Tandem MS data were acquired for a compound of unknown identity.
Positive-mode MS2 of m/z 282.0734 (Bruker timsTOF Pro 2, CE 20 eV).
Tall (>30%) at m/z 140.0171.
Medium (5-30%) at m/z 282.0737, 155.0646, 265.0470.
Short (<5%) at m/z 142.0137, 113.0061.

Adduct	[M+H]+
Neutral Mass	281.0657
Fragments	265.0470 C12H13N2OS2+; 155.0646 C7H11N2S+; 140.0171 C6H6NOS+
Formula	C12H15N3OS2
Smiles	CCCc1cnc(NCc2cc(C(N)=O)cs2)s1
